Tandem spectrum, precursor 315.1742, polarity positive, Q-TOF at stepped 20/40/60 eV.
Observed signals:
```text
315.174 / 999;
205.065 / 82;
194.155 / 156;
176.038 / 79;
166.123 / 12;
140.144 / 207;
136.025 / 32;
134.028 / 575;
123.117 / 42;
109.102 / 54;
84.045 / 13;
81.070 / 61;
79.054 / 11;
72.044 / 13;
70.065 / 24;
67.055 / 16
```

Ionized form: [M+H]+. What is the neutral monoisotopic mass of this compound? 314.1664. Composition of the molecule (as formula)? C15H26N2O3S. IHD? 4. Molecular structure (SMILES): CC1(C)CN(C(=O)CCN2CCCS2(=O)=O)C2CCCC21.
